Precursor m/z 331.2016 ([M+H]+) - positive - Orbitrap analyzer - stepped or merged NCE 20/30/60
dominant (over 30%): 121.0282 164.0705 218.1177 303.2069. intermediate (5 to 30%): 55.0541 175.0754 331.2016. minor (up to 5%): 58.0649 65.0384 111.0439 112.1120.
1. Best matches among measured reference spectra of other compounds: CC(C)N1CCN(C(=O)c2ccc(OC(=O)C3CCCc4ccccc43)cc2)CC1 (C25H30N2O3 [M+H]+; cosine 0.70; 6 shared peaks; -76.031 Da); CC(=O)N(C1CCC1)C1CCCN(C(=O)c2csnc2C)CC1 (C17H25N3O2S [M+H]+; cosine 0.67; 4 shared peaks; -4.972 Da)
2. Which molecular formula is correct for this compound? C19H26N2O3
3. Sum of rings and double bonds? 8
4. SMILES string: CC(C)CC1C(=O)NCCN1C(=O)c1ccc(OCC2CC2)cc1
